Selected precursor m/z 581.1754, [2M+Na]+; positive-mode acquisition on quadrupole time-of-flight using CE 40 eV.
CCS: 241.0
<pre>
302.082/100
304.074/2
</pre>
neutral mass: 279.0929
formula: C14H17NO3S
precursor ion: C28H34N2NaO6S2+
